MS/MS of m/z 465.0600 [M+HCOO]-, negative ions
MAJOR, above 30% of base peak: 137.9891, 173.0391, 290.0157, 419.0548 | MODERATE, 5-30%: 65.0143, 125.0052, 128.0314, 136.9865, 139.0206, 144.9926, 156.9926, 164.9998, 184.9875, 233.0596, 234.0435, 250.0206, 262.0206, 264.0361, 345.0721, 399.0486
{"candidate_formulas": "C19H15ClF2N4OS (-1.2 ppm), C13H23Cl2FN4O2S2 (-1.3 ppm), C13H13N10O3PS (-3.0 ppm); 146 CHNOPSFCl formulas within 5 ppm", "formula": "C19H15ClF2N4OS", "fragments": "419.0548 C19H14ClF2N4OS-; 290.0157 C13H9ClN3OS-; 250.0206 C11H9ClN3S-", "rdbe": "13", "smiles": "C(=O)(CSc1cc(NCc2ccc(Cl)cc2)ncn1)Nc1cc(F)ccc1F", "instrument": "Orbitrap ID-X, MSn scans merged into one pseudo-MS2", "collision_energy": "NCE 15/20/40/60 merged"}
